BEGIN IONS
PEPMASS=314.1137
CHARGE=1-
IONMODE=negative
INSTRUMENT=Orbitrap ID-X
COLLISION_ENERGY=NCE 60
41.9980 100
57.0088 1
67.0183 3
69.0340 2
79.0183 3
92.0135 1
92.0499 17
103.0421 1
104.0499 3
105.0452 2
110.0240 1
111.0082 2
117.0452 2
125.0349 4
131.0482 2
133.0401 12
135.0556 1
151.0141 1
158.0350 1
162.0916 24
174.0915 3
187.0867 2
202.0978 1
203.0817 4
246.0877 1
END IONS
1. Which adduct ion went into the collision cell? [M-H]-
2. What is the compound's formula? C16H17N3O4
3. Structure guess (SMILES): CCCC(=O)Nc1ccc(C(=O)NNC(=O)c2ccco2)cc1
